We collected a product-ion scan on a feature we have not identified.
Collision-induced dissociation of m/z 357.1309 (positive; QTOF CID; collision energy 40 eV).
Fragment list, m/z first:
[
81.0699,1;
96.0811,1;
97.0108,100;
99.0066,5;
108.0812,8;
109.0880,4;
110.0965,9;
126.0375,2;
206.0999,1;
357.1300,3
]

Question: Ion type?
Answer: [M+H]+
Question: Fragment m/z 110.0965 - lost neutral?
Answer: C9H13NO3S2
Question: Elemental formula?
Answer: C16H24N2O3S2
Question: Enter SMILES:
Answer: C1CC2(CCN1)CC2N(Cc1ccsc1)C(=O)CS(=O)(=O)CC
